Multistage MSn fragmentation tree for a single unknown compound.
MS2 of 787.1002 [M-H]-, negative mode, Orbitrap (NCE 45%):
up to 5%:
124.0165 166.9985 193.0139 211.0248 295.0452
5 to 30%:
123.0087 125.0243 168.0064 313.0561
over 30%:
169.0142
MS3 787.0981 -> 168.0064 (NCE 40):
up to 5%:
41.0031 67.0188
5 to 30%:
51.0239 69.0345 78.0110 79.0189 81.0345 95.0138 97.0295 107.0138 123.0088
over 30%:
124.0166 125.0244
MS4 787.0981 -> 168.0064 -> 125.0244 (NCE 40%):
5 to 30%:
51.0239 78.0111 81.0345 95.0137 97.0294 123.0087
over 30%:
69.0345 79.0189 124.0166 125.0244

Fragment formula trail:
C34H27O22- -(C27H23O17)-> C7H4O5-
Formula: C34H28O22
Smiles: O=C(OCC1OC(OC(=O)c2cc(O)c(O)c(O)c2)C(O)C(OC(=O)c2cc(O)c(O)c(O)c2)C1OC(=O)c1cc(O)c(O)c(O)c1)c1cc(O)c(O)c(O)c1
Name: 1,3,4,6-Tetragalloylglucose
